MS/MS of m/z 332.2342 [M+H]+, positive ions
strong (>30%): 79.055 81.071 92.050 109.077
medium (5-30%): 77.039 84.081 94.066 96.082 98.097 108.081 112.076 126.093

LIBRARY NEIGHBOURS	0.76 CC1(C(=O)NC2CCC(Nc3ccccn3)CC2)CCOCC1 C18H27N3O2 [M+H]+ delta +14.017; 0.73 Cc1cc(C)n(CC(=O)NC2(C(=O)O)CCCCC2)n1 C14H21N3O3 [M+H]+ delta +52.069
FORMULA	C19H29N3O2
FRAGMENTS	109.077 C6H9N2+; 98.097 C6H12N+; 94.066 C6H8N+; 92.050 C6H6N+; 84.081 C5H10N+; 81.071 C6H9+; 79.055 C6H7+; 77.039 C6H5+
DIAGNOSTIC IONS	84.081 = tetrahydropyridinium (piperidine type)
GROUPS	amide, methoxy, tertiary amine, pyridine, piperidine
SMILES	COCC1(CN2CCC(C(=O)Nc3cccc(C)n3)CC2)CCC1
INSTRUMENT	Bruker timsTOF Pro 2
COLLISION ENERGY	60 eV
CCS	184.3
